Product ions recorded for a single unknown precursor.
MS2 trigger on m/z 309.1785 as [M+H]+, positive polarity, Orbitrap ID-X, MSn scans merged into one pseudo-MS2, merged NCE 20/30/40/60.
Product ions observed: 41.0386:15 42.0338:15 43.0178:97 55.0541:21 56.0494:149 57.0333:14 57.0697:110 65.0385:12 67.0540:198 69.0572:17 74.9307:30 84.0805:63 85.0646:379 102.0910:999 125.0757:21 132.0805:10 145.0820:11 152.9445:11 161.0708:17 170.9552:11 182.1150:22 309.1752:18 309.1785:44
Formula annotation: C14H23F3N2O2. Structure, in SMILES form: N(CC1CCCC(C(F)(F)F)C1)C(=O)NCC1CCCO1.
